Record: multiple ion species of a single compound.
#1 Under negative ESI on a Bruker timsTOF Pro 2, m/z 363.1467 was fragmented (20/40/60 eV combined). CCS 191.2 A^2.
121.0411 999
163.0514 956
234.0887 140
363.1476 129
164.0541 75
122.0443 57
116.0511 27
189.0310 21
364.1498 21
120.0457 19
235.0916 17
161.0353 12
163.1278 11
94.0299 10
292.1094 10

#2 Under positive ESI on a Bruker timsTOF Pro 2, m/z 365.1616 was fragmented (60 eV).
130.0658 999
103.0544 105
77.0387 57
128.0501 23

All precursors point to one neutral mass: 364.1540 from 363.1467 as [M-H]-; 364.1543 from 365.1616 as [M+H]+.
{"formula": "C20H20N4O3", "fragments": "from the [M-H]- precursor, 234.0887 C11H12N3O3-; 163.0514 C8H7N2O2-; 121.0411 C6H5N2O-", "smiles": "CCN(Cc1ccc2[nH]ccc2c1)C(=O)Nc1ccc2c(c1)OCC(=O)N2", "name": "3-ethyl-3-[(1H-indol-5-yl)methyl]-1-(3-oxo-3,4-dihydro-2H-1,4-benzoxazin-7-yl)urea"}
